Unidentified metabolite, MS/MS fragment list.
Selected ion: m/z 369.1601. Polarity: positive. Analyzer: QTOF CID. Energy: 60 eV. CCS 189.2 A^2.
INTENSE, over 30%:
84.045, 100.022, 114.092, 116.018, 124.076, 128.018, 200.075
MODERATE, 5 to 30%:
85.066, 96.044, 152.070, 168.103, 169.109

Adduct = [M+H]+
Formula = C16H24N4O4S
Smiles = C1COCCC1N1CCC(Sc2n[nH]c(=O)n2CC2CCCO2)C1=O
